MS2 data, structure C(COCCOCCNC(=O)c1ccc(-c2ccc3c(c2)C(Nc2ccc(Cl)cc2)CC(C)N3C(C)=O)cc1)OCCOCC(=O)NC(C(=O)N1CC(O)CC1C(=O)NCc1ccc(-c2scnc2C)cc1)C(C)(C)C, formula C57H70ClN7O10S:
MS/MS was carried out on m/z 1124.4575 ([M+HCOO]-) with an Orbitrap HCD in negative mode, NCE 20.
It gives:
86.0068|9.7 87.0030|73.6 316.1112|100.0 439.2239|10.5 566.2419|78.3 608.2519|82.6 1078.4485|51.1(C57H69ClN7O10S-)
